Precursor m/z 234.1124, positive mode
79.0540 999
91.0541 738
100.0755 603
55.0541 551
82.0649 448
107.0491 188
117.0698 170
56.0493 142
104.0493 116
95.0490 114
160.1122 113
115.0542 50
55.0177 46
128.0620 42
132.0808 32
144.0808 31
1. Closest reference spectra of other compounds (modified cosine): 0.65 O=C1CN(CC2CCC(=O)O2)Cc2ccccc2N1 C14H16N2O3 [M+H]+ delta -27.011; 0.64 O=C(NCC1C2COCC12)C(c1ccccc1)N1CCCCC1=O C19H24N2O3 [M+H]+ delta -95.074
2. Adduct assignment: [M+H]+
3. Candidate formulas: C13H15NO3 (-0.3 ppm), C11H17F2NS (+0.6 ppm), C8H16ClN5O (+3.4 ppm), C7H16N5O2P (+4.1 ppm); 5 CHNOPSFCl formulas within 5 ppm
4. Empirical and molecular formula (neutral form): C13H15NO3
5. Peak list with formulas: 100.0755 C5H10NO+, 91.0541 C7H7+, 82.0649 C5H8N+, 79.0540 C6H7+, 55.0541 C4H7+
6. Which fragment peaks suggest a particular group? 91.0541 = benzyl/tropylium
7. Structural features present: carboxylic acid, lactam, benzene ring
8. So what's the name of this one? 2-(2-oxopiperidin-1-yl)-2-phenylacetic acid
9. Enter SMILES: C(C(=O)O)(c1ccccc1)N1CCCCC1=O
10. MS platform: Orbitrap ID-X
11. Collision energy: 60% (normalized)
